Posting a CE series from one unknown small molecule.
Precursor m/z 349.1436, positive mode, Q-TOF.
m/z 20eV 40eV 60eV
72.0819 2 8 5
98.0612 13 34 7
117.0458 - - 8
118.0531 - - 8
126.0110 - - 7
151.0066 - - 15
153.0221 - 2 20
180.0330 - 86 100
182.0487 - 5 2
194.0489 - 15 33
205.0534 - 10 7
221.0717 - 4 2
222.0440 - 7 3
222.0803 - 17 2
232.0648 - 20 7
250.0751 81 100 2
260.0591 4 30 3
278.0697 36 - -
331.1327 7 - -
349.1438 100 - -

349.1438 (C17H22ClN4O2+) dominates at low energy and 180.0330 (C8H7ClN3+) at high energy.
adduct	[M+H]+
formula	C17H21ClN4O2
smiles	Cc1c(Cl)cnc(N2CCCC(O)(C(=O)N3CCCC3)C2)c1C#N
